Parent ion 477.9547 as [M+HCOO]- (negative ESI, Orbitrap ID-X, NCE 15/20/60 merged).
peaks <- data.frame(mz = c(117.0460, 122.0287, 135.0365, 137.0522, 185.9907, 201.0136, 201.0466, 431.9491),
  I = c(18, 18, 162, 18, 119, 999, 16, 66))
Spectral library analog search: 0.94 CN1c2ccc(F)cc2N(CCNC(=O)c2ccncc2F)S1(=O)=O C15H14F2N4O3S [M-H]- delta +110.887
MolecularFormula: C14H13BrFN3O3S2
Give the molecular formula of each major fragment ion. 431.9491 C14H12BrFN3O3S2-; 201.0136 C7H6FN2O2S-; 135.0365 C7H4FN2-
Number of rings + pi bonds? 9
Substructures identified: amide; aniline nitrogen; sulfonamide; benzene ring; thiophene; aryl fluoride; aryl bromide
SMILES: N(CCN1c2cc(F)ccc2N(C)S1(=O)=O)C(=O)c1cc(Br)cs1
